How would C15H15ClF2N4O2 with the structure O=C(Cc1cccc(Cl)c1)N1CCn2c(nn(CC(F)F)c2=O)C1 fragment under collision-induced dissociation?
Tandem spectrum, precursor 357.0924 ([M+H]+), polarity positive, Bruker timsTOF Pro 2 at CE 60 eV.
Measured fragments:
89.039:12[C7H5+] 90.048:5 99.000:6 99.056:5 119.042:11 125.016:100 142.042:6[C7H9ClN+] 162.048:33
Collision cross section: 168.2
